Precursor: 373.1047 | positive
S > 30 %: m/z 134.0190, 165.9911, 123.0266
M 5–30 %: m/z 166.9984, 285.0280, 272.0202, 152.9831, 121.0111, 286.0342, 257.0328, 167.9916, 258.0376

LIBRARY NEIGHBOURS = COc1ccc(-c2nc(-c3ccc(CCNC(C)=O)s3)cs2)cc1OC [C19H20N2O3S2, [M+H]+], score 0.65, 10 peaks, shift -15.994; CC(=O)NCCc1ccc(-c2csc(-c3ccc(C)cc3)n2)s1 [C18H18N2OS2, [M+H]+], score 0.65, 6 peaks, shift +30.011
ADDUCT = [M+H]+
NEUTRAL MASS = 372.0966
CANDIDATE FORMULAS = C19H20N2O2S2 (+2.2 ppm), C18H16F4O4 (-2.8 ppm), C10H19Cl2FN8O2 (-4.8 ppm), C27H13FO (+6.4 ppm); 149 CHNOPSFCl formulas within 10 ppm
FORMULA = C19H20N2O2S2
FRAGMENTS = 286.0342 C15H12NOS2+; 285.0280 C15H11NOS2+; 272.0202 C14H10NOS2+; 167.9916 C10H2NS+
RDBE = 11
SMILES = CCOc1ccccc1-c1nc(-c2ccc(CCNC(C)=O)s2)cs1
INSTRUMENT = Bruker timsTOF Pro 2
COLLISION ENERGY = 60 eV
CCS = 183.6
